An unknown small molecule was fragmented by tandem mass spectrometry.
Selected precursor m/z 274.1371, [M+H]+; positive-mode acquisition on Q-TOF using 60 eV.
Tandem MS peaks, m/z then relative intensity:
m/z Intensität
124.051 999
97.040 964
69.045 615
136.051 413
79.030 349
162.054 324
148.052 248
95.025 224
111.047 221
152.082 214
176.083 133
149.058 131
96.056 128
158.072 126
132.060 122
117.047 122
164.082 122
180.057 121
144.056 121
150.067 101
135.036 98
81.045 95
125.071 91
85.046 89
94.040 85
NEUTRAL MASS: 273.1289
FORMULA: C12H17F2N3O2
SMILES: CCn1ccnc(N2CCC(O)(C(F)F)CC2)c1=O
